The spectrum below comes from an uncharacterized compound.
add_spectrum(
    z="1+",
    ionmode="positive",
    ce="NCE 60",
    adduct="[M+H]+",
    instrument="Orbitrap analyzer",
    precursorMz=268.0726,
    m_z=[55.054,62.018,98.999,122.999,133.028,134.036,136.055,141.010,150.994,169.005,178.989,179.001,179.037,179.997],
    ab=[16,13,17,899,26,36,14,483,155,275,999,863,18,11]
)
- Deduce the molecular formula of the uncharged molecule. C13H14ClNO3
- What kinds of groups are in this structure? amide; alcohol; benzene ring; furan; aryl chloride
- Annotation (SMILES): CC(C)(O)CNC(=O)c1ccc(Cl)c2occc12
- Which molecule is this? 7-chloro-N-(2-hydroxy-2-methylpropyl)-1-benzofuran-4-carboxamide
